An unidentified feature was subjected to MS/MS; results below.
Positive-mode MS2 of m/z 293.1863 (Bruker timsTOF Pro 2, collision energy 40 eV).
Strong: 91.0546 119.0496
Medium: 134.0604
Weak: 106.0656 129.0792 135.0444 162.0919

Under [M+H]+, neutral M equals 293.1863 - 1.0073 = 292.1790 Da.
Formula: C16H24N2O3, +1.1 ppm, RDBE 6 (one of 13 candidates at 10 ppm).
Peak-by-peak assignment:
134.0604 C8H8NO+, loss of C8H17NO2
119.0496 C8H7O+, loss of C8H18N2O2
91.0546 C7H7+, loss of C9H18N2O3; benzyl/tropylium
Fragment-to-structure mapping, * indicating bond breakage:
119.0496 *Cc1cccc(C(*)=O)c1
91.0546 *Cc1cccc(*)c1
Formula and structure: C16H24N2O3; CN(C)Cc1cccc(C(=O)NCC2CCC(CO)O2)c1
